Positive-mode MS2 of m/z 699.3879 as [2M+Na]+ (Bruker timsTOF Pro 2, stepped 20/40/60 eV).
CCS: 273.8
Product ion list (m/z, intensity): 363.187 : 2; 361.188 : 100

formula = C21H26N2O2
